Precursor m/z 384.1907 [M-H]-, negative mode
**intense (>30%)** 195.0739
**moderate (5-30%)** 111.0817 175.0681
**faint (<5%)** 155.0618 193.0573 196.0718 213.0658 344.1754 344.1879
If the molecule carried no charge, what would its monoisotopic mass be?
385.1977
Molecular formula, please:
C19H26F3N3O2
Neutral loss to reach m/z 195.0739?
C9H16FNO2
SMILES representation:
C(O)C1(CNC(=O)C2CCc3nc(C)nc(C(F)(F)F)c3C2)CCCCC1
Which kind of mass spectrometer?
Bruker timsTOF Pro 2
Which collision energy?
40 eV
CCS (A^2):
189.6
